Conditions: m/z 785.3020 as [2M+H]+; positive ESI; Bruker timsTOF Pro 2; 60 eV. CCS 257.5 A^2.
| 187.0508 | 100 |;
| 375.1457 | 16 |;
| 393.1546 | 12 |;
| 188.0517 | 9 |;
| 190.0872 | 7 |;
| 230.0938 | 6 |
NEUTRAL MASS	392.1485
FORMULA	C21H20N4O4
FRAGMENTS	375.1457 C21H19N4O3+; 190.0872 C11H12NO2+; 187.0508 C10H7N2O2+
SMILES	c1(N2CCC(NC(=O)c3c(-c4ccccn4)noc3C)C2=O)ccccc1OC
